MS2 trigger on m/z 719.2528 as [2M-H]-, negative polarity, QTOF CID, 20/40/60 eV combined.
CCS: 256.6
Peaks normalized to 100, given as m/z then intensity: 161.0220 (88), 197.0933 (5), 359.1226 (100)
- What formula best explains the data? C16H19F3N2O4
- Top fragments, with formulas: 359.1226 C16H18F3N2O4-; 197.0933 C9H13N2O3-; 161.0220 C7H4F3O-
- Compound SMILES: O=C(CN1CCCC1C(=O)O)NCCOc1ccc(C(F)(F)F)cc1
